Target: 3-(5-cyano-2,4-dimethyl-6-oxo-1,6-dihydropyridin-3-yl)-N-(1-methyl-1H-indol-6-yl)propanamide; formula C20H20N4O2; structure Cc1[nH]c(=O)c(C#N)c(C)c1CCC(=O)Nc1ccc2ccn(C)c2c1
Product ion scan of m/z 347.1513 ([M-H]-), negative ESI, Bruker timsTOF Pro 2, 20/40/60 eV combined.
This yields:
above 30% of base peak: m/z 201.0679 [C11H9N2O2-]; 347.1521 [C20H19N4O2-]
5-30%: m/z 130.0540 [C8H6N2-]; 145.0774 [C9H9N2-]; 147.0564 [C8H7N2O-]; 159.0565 [C9H7N2O-]; 160.0641 [C9H8N2O-]
Collision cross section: 180.7
